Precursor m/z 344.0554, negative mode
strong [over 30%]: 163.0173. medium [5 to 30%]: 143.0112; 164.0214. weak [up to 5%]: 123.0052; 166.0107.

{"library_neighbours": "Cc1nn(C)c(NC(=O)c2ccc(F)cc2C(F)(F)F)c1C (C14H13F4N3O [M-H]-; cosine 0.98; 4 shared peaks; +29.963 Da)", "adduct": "[M-H]-", "formula": "C15H11F4NO4", "fragments": "163.0173 C7H3F4-; 143.0112 C7H2F3-", "groups": "ester; amide; methoxy; benzene ring; furan; trifluoromethyl; aryl fluoride", "smiles": "COC(=O)c1ccc(CNC(=O)c2ccc(F)cc2C(F)(F)F)o1", "instrument": "Bruker timsTOF Pro 2", "collision_energy": "40 eV", "ccs": "175.2"}
